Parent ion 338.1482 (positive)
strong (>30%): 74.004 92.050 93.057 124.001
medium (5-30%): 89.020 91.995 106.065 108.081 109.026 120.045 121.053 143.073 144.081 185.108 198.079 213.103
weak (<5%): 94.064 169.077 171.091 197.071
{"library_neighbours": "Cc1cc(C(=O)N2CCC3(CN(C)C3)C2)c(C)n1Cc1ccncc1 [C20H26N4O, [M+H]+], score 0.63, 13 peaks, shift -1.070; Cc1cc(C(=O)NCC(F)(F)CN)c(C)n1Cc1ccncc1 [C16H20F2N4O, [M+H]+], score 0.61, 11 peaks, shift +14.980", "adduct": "[M+H]+", "formula": "C17H18F3N3O", "groups": "amide; pyridine; trifluoromethyl", "smiles": "Cc1cc(C(=O)N2CCC2C(F)(F)F)c(C)n1Cc1ccncc1", "instrument": "Bruker timsTOF Pro 2", "collision_energy": "60 eV", "ccs": "177.0"}
